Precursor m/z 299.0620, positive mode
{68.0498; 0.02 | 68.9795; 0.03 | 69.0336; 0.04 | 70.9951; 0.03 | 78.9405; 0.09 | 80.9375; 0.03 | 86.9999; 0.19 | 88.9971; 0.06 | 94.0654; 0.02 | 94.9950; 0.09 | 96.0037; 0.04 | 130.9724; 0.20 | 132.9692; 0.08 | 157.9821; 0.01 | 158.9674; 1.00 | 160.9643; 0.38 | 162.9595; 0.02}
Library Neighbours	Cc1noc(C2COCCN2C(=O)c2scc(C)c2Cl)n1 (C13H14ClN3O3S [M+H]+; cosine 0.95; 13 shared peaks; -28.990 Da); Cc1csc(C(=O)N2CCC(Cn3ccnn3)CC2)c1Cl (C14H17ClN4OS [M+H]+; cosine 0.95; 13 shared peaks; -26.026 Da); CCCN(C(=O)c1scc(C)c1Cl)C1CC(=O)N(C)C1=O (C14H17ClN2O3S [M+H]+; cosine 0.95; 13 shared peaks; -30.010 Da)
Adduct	[M+H]+
Neutral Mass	298.0543
Formula	C13H15ClN2O2S
Fragments	158.9674 C6H4ClOS+, 130.9724 C5H4ClS+, 94.9950 C5H3S+
Rdbe	7
Smiles	Cc1csc(C(=O)N2CC(NC(=O)C3CC3)C2)c1Cl
Instrument	Bruker timsTOF Pro 2
Collision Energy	60 eV
Ccs	166.3
